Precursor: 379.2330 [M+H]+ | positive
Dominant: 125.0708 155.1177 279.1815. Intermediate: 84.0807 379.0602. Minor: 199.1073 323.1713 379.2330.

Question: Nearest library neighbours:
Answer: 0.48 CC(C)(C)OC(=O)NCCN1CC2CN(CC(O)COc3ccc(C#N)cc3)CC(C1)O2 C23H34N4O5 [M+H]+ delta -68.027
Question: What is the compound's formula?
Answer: C19H30N4O4
Question: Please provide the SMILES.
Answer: C1(Oc2cc(C)nc(C)n2)CCN(C(=O)C(C)NC(=O)OC(C)(C)C)CC1
Question: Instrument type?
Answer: Orbitrap ID-X
Question: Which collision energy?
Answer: NCE 15
